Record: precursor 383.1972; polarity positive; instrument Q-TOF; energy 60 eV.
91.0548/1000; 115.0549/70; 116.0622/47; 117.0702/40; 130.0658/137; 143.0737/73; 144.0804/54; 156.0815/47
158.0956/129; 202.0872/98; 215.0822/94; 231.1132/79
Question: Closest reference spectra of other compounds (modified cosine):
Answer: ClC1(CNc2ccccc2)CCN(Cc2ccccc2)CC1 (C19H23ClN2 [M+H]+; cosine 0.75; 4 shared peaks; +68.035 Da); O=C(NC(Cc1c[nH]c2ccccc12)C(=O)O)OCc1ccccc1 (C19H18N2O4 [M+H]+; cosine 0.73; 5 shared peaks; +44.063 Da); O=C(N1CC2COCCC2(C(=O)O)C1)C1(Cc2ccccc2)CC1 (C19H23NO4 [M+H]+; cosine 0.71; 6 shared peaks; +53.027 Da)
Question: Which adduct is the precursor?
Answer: [M+H]+
Question: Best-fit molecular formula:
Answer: C22H26N2O4
Question: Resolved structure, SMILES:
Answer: c1ccc2c(c1N1CCOC1=O)CCN(CC(O)COCc1ccccc1)C2
